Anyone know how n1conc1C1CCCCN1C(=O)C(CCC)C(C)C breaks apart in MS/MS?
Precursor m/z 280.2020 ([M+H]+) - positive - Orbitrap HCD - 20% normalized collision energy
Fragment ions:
high (30-100%): 154.097 / 57.070. mid (5-30%): 84.080 / 99.117. low (0-5%): 280.203.
